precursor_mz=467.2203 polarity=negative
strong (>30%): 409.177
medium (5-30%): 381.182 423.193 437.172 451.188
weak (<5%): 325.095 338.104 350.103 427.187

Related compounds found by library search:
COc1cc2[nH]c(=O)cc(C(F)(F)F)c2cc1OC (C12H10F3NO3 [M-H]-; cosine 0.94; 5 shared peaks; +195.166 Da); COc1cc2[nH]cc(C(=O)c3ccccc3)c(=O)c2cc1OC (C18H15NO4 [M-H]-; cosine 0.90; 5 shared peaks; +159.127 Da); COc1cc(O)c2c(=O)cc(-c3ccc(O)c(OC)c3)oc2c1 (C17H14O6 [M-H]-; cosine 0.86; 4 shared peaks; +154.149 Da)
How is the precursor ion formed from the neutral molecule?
[M-H]-
What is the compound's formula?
C27H28N6O2
Structure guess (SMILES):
COc1ccc(-c2nc3ccc(-c4nc5ccc(N6CCN(C)CC6)cc5[nH]4)cc3[nH]2)cc1OC
Instrument:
Orbitrap ID-X
Collision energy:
60% (normalized)
